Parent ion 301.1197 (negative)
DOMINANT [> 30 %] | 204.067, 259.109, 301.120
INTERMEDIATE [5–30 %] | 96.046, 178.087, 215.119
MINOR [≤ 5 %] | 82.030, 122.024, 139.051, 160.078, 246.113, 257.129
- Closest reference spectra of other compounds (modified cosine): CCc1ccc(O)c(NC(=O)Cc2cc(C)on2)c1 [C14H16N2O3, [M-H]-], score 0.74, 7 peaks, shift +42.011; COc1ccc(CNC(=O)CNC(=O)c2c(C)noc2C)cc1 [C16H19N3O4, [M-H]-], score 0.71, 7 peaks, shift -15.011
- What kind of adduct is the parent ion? [M-H]-
- Formula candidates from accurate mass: C16H18N2O4 (+1.1 ppm), C11H18F4N2O3 (+5.4 ppm), C15H21F2O2P (+7.5 ppm), C11H24FO6P (-8.2 ppm), C16H19ClN4 (-9.4 ppm); 41 CHNOPSFCl formulas within 10 ppm
- Which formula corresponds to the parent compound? C16H18N2O4
- Fragment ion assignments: 259.109 C14H15N2O3-; 257.129 C15H17N2O2-; 215.119 C13H15N2O-; 204.067 C11H10NO3-; 178.087 C10H12NO2-; 160.078 C10H10NO-; 122.024 C6H4NO2-; 96.046 C5H6NO-
- What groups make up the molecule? carboxylic acid; amide; benzene ring
- Give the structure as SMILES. Cc1cc(CC(=O)Nc2ccc(CC(C)C(=O)O)cc2)no1
- Which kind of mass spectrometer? Bruker timsTOF Pro 2
- Collision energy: 20/40/60 eV combined
- CCS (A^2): 165.7
